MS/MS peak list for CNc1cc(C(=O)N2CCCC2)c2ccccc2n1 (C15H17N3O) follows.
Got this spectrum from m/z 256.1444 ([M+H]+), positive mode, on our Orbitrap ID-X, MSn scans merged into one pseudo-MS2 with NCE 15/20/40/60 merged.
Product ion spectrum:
128.0495,8
130.0651,7
144.0682,11
146.0600,6
158.0839,7
159.0917,23
187.0866,16
256.1445,100
